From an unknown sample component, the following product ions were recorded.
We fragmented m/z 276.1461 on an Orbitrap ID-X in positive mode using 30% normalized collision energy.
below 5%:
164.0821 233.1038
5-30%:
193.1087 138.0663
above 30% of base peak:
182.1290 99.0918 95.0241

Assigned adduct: [M+H]+. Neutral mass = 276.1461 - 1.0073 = 275.1388 Da.
Got 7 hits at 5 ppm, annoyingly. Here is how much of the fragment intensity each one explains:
C10H18FN5O3 -2.0 ppm, 90%
C13H17N5O2 +2.2 ppm, 100%
C11H22N3O3P -3.8 ppm, 90%
In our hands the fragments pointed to C13H17N5O2: +2.2 ppm, RDBE 8.
Fragment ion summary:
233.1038 C11H13N4O2+, loss of C2H5N
193.1087 C9H13N4O+, loss of C4H5NO
182.1290 C9H16N3O+, loss of C4H2N2O
164.0821 C8H10N3O+, loss of C5H8N2O
138.0663 C6H8N3O+, loss of C7H10N2O
99.0918 C5H11N2+, loss of C8H7N3O2
95.0241 C4H3N2O+, loss of C9H15N3O
Matched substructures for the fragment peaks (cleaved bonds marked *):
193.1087 *CN1CCN(C(=O)c2cn[nH]c2)CC1
182.1290 *N1CCN(Cc2cc(C)on2)CC1
99.0918 *CN1CCN(*)CC1
95.0241 *C(=O)c1cn[nH]c1
Record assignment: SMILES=C1CN(Cc2cc(C)on2)CCN1C(=O)c1cn[nH]c1; formula=C13H17N5O2
